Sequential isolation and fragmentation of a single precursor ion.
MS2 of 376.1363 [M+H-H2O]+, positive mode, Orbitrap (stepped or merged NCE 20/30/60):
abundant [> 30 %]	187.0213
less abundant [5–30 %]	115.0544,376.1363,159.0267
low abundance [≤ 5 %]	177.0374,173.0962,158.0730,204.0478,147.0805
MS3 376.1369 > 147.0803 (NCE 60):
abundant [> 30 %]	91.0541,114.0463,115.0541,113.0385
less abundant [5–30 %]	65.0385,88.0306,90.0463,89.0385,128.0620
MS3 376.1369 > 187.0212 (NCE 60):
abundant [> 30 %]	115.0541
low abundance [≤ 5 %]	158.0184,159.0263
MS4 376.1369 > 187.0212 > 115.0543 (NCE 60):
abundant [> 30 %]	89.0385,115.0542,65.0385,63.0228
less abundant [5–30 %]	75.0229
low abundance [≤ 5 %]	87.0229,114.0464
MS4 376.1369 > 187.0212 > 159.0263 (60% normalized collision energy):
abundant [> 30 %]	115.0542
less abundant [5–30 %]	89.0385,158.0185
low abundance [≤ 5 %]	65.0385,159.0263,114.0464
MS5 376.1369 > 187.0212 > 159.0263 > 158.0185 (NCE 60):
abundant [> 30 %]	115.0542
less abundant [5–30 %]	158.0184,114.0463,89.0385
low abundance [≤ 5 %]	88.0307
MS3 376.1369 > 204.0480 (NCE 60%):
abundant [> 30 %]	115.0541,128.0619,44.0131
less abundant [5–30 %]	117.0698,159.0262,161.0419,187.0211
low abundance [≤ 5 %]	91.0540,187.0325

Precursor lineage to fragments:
C23H22NO2S+ -(C13H11NOS)-> C10H11O+
C23H22NO2S+ -(C12H15NO)-> C11H7OS+ -(C2OS)-> C9H7+
C23H22NO2S+ -(C12H15NO)-> C11H7OS+ -(CO)-> C10H7S+ -(H)-> C10H6S+
C23H22NO2S+ -(C12H12O)-> C11H10NOS+
Which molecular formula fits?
C23H23NO3S
Predicted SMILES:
c1cscc1-c1ccc(C(=O)NCC2(O)CCCc3cc(OC)ccc32)cc1
What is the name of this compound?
N-[(1-hydroxy-6-methoxy-1,2,3,4-tetrahydronaphthalen-1-yl)methyl]-4-(thiophen-3-yl)benzamide
